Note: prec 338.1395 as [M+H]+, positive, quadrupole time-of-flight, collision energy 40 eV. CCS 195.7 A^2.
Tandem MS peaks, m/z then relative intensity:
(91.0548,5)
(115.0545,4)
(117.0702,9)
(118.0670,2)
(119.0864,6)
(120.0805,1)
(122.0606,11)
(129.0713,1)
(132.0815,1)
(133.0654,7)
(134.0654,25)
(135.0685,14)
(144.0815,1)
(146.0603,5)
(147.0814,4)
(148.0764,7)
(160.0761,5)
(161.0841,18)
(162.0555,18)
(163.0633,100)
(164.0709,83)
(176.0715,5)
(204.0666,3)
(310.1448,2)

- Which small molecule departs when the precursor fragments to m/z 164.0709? C11H10O2
- Class-specific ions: 91.0548 = benzyl/tropylium
- What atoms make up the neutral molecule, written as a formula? C20H19NO4
- Can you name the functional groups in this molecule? ester, lactam, benzene ring
- Connectivity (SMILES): O=C1CCc2cc(OC(=O)COc3ccc4c(c3)CCC4)ccc2N1
